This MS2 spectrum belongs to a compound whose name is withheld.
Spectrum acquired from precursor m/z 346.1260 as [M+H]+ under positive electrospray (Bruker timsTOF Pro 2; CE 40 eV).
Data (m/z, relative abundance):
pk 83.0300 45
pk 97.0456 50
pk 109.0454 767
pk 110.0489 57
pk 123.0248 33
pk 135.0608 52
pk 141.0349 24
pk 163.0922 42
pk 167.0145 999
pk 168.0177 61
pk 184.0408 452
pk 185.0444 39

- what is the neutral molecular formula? C19H17F2NO3
- Canonical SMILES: O=C(O)c1ccc(C(=O)NC2(Cc3cccc(F)c3)CCC2)c(F)c1
